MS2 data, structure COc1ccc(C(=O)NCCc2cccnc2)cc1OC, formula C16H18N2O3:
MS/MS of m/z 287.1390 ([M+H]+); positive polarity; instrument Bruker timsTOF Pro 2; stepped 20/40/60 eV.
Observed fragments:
high (30-100%):
106.066 [C7H8N+] 287.140 [C16H19N2O3+]
mid (5-30%):
77.039 [C6H5+] 78.034 [C5H4N+]
low (0-5%):
79.054 [C6H7+] 93.058 [C6H7N+] 124.052 [C7H8O2+] 139.076 [C8H11O2+] 149.071 [C8H9N2O+] 165.055 [C9H9O3+] 182.082 [C9H12NO3+]
